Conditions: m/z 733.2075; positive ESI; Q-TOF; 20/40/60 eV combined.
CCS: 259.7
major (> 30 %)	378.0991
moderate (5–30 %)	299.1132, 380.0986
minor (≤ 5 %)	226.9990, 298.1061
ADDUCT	[2M+Na]+
NEUTRAL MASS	355.1090
FORMULA	C16H21NO6S
PRECURSOR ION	C32H42N2NaO12S2+
FRAGMENTS	378.0991 C16H21NNaO6S+
SMILES	CS(=O)(=O)Cc1ccc(C(=O)N2C(C(=O)O)CC3CCCCC32)o1
